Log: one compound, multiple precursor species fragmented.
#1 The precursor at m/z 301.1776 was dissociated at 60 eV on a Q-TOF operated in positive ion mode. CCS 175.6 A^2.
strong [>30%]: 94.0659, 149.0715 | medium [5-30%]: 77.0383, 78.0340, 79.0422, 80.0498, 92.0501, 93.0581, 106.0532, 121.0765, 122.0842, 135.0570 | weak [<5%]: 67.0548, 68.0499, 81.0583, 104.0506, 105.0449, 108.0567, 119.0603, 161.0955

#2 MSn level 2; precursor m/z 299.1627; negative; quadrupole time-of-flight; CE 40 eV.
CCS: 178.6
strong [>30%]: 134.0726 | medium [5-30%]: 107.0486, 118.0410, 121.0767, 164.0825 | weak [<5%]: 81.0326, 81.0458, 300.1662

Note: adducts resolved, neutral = 300.1703 from 301.1776 as [M+H]+; 300.1700 from 299.1627 as [M-H]-.
{"formula": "C15H20N6O", "fragments": "from the [M-H]- precursor, 164.0825 C8H10N3O-, 134.0726 C7H8N3-, 121.0767 C7H9N2-, 118.0410 C6H4N3-", "name": "N,N-dimethyl-5-[2-(1H-1,2,4-triazol-3-yl)piperidine-1-carbonyl]pyridin-2-amine", "smiles": "CN(C)c1ccc(C(=O)N2CCCCC2c2nc[nH]n2)cn1"}
